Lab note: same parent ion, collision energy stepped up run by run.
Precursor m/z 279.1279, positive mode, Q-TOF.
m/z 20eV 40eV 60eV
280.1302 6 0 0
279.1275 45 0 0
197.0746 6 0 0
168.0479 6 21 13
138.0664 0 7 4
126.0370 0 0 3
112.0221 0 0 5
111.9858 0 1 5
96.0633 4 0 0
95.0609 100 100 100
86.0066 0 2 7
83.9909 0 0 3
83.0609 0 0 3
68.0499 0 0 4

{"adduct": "[M+H]+", "fragments": "168.0479 C8H10NOS+, 95.0609 C5H7N2+", "formula": "C13H18N4OS", "smiles": "CC(C)(C)c1nc(C(=O)NCc2ccnn2C)cs1"}
